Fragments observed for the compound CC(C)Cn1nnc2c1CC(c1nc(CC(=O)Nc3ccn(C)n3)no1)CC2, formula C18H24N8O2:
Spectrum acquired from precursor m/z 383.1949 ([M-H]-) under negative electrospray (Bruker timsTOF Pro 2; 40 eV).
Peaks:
108.0206 (20, C4H2N3O-), 123.0679 (18), 133.0418 (17, C7H5N2O-), 163.0492 (9), 178.0732 (100, C7H8N5O-), 188.0935 (8, C9H10N5-), 188.1128 (22), 338.2036 (24)
